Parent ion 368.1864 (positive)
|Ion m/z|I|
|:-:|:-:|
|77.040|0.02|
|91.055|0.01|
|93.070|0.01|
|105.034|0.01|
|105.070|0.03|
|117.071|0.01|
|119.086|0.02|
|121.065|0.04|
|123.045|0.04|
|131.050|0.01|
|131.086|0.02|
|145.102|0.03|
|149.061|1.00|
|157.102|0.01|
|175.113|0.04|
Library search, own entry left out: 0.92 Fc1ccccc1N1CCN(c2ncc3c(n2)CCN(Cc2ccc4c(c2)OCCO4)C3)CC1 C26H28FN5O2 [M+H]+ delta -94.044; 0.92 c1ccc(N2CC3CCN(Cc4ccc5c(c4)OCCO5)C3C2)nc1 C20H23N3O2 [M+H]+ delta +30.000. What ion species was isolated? [M+H]+. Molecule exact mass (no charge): 367.1784. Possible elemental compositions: C22H25NO4 (+2.1 ppm), C20H27F2NOS (+2.7 ppm), C16H27F2NO6 (-4.1 ppm), C17H25F4NO3 (+5.6 ppm); 53 CHNOPSFCl formulas within 10 ppm. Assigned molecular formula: C22H25NO4. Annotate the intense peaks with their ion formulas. 175.113 C12H15O+, 149.061 C9H9O2+, 123.045 C7H7O2+, 121.065 C8H9O+, 105.070 C8H9+. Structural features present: amide; benzene ring. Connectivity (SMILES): Cc1ccc(C2(C(=O)NCc3ccc4c(c3)OCCO4)CCOCC2)cc1. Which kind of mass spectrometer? Bruker timsTOF Pro 2. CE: 40 eV. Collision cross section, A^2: 187.0.
